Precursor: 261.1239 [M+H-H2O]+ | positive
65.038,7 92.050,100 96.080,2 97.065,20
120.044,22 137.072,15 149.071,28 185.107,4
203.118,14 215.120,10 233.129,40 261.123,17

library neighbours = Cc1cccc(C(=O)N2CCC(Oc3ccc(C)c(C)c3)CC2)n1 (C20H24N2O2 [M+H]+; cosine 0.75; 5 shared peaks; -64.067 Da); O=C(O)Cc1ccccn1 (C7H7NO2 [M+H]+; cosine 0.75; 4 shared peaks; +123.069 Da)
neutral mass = 278.1267
candidate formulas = C14H18N2O4 (+1.9 ppm), C9H19ClN6O2 (+5.0 ppm), C12H23FN2S2 (-5.3 ppm); 19 CHNOPSFCl formulas within 10 ppm
formula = C14H18N2O4
fragments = 233.129 C13H17N2O2+; 149.071 C8H9N2O+; 92.050 C6H6N+
neutral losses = CO (carbon monoxide) to 233.129
smiles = Cc1cccc(C(=O)NCC2(C(=O)O)CCOCC2)n1
instrument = Bruker timsTOF Pro 2
collision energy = stepped 20/40/60 eV
ccs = 158.6
